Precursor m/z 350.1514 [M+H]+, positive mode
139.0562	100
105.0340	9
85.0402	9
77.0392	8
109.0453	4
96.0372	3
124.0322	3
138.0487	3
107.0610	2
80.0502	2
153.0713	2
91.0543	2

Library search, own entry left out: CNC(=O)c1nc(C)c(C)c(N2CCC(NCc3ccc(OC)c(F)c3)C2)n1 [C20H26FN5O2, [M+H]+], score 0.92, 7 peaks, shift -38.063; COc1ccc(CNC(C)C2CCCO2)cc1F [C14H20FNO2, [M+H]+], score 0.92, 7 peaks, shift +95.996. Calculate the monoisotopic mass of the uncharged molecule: 349.1438. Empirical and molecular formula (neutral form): C17H20FN3O4. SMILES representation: COc1ccc(CCC(=O)NC2COCC2Oc2cn[nH]c2)cc1F. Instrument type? Bruker timsTOF Pro 2. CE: 60 eV. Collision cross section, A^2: 172.9.
